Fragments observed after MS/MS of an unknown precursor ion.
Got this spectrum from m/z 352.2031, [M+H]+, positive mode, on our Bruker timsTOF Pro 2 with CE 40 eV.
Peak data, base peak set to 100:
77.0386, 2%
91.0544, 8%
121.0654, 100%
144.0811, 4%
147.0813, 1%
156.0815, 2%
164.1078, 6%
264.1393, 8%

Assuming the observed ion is [M+H]+, M is 352.2031 - 1.0073 = 351.1958 Da.
Formula: C21H25N3O2, +3.3 ppm, RDBE 11 (one of 30 candidates at 10 ppm).
Fragment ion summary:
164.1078 C10H14NO+, loss of C11H12N2O
144.0811 C10H10N+, loss of C11H16N2O2
121.0654 C8H9O+, loss of C13H17N3O
91.0544 C7H7+, loss of C14H19N3O2; benzyl/tropylium
Pieces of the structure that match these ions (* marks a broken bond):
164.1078 *CN(C)Cc1cccc(OC)c1
144.0811 *CCc1c[nH]c2ccccc12
121.0654 *Cc1cccc(OC)c1
91.0544 *Cc1cccc(*)c1
The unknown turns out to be N-[2-(1H-indol-3-yl)ethyl]-2-{[(3-methoxyphenyl)methyl](methyl)amino}acetamide; its formula is C21H25N3O2 and its SMILES is COc1cccc(CN(C)CC(=O)NCCc2c[nH]c3ccccc23)c1.
